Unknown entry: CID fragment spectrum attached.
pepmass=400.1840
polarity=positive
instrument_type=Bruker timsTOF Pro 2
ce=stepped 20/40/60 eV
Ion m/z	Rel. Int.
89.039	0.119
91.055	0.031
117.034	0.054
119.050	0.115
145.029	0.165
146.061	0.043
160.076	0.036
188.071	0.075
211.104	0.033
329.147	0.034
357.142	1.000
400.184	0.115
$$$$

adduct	[M+H]+
formula	C22H23F2N3O2
groups	amide, lactam, aniline nitrogen, benzene ring, aryl fluoride
smiles	Fc1cc(N2CCCN(C(=O)C3CN(C)C(=O)c4ccccc43)CC2)ccc1F
